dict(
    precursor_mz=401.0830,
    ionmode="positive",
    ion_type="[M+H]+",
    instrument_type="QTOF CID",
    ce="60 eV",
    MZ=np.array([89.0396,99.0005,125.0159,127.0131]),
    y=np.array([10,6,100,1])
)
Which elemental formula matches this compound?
C21H18Cl2N2O2
Annotated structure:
CN(Cc1ccc(Cl)cc1)C(=O)c1ccc(=O)n(Cc2ccccc2Cl)c1
What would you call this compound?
1-[(2-chlorophenyl)methyl]-N-[(4-chlorophenyl)methyl]-N-methyl-6-oxo-1,6-dihydropyridine-3-carboxamide
